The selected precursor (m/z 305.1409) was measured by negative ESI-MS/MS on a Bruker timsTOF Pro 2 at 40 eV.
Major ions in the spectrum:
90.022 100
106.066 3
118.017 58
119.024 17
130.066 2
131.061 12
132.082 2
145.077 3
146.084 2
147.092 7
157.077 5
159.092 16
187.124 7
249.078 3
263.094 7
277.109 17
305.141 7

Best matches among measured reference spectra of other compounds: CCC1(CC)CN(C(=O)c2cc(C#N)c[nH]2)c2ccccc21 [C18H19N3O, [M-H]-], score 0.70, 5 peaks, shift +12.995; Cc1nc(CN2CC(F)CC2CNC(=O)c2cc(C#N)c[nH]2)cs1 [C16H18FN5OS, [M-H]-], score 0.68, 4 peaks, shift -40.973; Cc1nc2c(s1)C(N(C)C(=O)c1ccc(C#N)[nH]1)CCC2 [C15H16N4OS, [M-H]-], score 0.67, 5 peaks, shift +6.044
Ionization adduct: [M-H]-
Formula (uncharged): C18H18N4O
Structure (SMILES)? Cc1cccc2c1N(C1CC1)CCN2C(=O)c1c[nH]c(C#N)c1
What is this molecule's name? 4-(4-cyclopropyl-5-methyl-1,2,3,4-tetrahydroquinoxaline-1-carbonyl)-1H-pyrrole-2-carbonitrile
